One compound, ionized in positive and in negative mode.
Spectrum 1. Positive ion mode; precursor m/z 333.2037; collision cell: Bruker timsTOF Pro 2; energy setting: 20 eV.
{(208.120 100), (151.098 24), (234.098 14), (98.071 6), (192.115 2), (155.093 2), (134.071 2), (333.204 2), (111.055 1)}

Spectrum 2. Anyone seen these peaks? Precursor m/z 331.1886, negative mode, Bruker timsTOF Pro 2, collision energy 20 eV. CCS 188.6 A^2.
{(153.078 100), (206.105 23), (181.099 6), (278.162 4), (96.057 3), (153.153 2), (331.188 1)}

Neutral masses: 332.1964 from 333.2037 as [M+H]+; 332.1959 from 331.1886 as [M-H]-.
Which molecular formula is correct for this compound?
C16H24N6O2
Top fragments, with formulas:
from the [M+H]+ precursor, 234.098 C10H12N5O2+, 208.120 C9H14N5O+, 151.098 C7H11N4+, 98.071 C4H8N3+
Any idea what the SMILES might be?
Cc1cc(NC(=O)CNC(=O)NC2CCCCC2)n(CCC#N)n1
